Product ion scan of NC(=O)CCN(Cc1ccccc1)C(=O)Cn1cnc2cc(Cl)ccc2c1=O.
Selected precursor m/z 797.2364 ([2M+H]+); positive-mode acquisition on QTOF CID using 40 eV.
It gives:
91.056; 10 C7H7+
108.081; 6 C7H10N+
179.118; 100 C10H15N2O+
179.994; 2
193.016; 4 C9H6ClN2O+
382.096; 64 C20H17ClN3O3+
399.122; 68 C20H20ClN4O3+
